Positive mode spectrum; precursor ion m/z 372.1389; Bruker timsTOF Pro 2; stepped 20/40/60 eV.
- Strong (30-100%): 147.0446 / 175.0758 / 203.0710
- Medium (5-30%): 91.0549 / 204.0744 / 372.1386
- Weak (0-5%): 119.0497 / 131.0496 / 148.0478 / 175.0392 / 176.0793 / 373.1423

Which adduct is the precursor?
[M+H]+
Which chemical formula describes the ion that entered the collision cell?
C19H22N3O3S+
m/z 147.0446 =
C9H7O2+
Molecular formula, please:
C19H21N3O3S
Any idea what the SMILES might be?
c1(OCC)ccc2c(c1)C=C(C(=O)N1CCN(c3nccs3)CC1)CO2
Assigned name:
1-(6-ethoxy-2H-chromene-3-carbonyl)-4-(1,3-thiazol-2-yl)piperazine
